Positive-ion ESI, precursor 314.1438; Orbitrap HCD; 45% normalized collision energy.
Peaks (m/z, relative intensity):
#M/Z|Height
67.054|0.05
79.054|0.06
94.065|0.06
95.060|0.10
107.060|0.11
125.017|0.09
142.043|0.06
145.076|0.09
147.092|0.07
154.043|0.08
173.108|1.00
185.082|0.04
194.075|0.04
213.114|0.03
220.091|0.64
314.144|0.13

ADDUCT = [M+H]+
NEUTRAL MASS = 313.1361
PRECURSOR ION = C16H20N5S+
FRAGMENTS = 220.091 C11H14N3S+; 173.108 C11H13N2+; 125.017 C5H5N2S+; 107.060 C6H7N2+; 95.060 C5H7N2+
FORMULA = C16H19N5S
RDBE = 10
GROUPS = aniline nitrogen; pyridine; pyrrolidine
SMILES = c1ccc(N2CC3CCN(c4nnc(C5CC5)s4)C3C2)nc1
